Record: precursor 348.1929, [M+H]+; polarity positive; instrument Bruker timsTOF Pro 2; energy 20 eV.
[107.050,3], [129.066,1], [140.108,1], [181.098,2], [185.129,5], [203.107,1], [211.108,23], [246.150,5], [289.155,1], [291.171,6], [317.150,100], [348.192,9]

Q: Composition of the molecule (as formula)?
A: C18H25N3O4
Q: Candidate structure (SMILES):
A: CNC(=O)NC(=O)C(C)N1Cc2ccccc2OC2(CCOCC2)C1
